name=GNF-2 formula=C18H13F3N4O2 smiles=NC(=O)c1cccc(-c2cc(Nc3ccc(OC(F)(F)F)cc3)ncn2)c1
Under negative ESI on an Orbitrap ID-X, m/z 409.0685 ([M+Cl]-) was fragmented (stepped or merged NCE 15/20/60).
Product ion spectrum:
BIG PEAKS | 373.090
MID-SIZE PEAKS | 84.991 304.095
SMALL PEAKS | 261.090 409.068
